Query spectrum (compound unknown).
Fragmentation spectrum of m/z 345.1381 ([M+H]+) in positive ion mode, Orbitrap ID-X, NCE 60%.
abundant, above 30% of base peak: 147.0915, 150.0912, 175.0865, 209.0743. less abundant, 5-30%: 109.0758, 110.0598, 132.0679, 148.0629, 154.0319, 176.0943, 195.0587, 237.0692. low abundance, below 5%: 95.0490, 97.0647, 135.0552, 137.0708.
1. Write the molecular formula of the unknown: C17H20N4O2S
2. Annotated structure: Cc1cccnc1NC(=O)CC1CSc2nc(C(C)C)cc(=O)n21
